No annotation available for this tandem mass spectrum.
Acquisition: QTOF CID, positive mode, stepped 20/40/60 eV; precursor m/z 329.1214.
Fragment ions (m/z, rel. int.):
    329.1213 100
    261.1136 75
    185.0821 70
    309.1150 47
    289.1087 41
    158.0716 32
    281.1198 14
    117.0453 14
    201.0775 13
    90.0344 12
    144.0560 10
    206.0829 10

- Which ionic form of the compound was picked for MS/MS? [M+H]+
- What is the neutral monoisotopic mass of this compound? 328.1136
- What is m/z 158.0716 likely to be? C9H8N3+
- What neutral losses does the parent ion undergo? FH (hydrogen fluoride) to 309.1150
- What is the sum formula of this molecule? C17H14F2N4O
- What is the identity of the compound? 2,2-difluoro-N-[3-(5-methyl-1H-1,2,4-triazol-3-yl)phenyl]-2-phenylacetamide
- Tentative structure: Cc1nc(-c2cccc(NC(=O)C(F)(F)c3ccccc3)c2)n[nH]1
